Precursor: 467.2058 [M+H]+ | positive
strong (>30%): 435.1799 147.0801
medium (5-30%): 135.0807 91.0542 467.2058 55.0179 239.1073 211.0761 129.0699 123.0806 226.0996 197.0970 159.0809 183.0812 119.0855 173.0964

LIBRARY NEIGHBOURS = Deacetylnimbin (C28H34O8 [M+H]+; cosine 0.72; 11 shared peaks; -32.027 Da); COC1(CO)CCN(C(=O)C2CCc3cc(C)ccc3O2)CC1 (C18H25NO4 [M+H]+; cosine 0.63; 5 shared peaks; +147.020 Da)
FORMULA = C27H30O7
NEUTRAL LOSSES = CH4O (methanol) to 435.1799
CLASS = Prenol lipids
NP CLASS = Terpenoids / Triterpenoids
GROUPS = ester, lactone, ketone, methoxy, furan
SMILES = COC(=O)CC1C2(C)C3=C(C)C(c4ccoc4)CC3OC2C2OC(=O)C3(C)C=CC(=O)C1(C)C23
NAME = Nimbolide
MAIN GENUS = Azadirachta
INSTRUMENT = Orbitrap ID-X, MSn scans merged into one pseudo-MS2
COLLISION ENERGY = NCE 15/20/40/60 merged
